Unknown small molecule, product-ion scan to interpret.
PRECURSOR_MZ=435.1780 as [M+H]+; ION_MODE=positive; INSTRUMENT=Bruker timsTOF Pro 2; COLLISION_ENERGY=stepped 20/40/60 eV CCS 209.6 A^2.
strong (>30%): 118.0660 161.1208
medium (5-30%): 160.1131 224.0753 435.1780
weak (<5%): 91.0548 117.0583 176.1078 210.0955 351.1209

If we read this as [M+H]+, the neutral should be 435.1780 - 1.0073 = 434.1707 Da.
formula_candidates=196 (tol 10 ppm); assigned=C22H30N2O3S2; error=+2.2 ppm; rdbe=9
Breaking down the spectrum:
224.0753 C11H14NO2S+, loss of C11H17NOS
161.1208 C11H15N+, loss of C11H16NO3S2
160.1131 C11H14N+, loss of C11H17NO3S2
118.0660 C8H8N+, loss of C14H23NO3S2
91.0548 C7H7+, loss of C15H24N2O3S2; benzyl/tropylium
Substructure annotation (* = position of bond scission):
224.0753 *S(=O)(=O)N1CC(C(C)C)c2ccccc21
161.1208 *N1CC(C(C)C)c2ccccc21
160.1131 *N1CC(C(C)C)c2ccccc21
118.0660 *C1CN(*)c2ccccc21
The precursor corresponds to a C22H30N2O3S2 species with structure CC(C)C1CN(S(=O)(=O)c2ccc(CCNC(=O)C(C)(C)C)s2)c2ccccc21.
